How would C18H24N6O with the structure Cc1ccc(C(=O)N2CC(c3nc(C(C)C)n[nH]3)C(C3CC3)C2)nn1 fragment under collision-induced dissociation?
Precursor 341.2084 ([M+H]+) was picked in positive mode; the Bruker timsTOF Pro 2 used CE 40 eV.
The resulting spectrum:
HIGH [above 30% of base peak]: [192.1505 [C11H18N3+]]
MID [5-30%]: [112.0876 [C5H10N3+], 121.0405 [C6H5N2O+], 136.0776 [C8H10NO+], 138.1033 [C7H12N3+], 150.0673 [C7H8N3O+], 150.1037 [C8H12N3+], 162.1035 [C9H12N3+], 176.1190 [C10H14N3+], 177.1230, 204.1505 [C12H18N3+], 230.1293 [C13H16N3O+]]
LOW [below 5%]: [95.0609 [C5H7N2+], 124.0883 [C6H10N3+], 125.0952, 163.1099, 164.1195 [C9H14N3+], 190.1341 [C11H16N3+], 247.1557 [C13H19N4O+]]
Ion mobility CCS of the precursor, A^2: 182.0
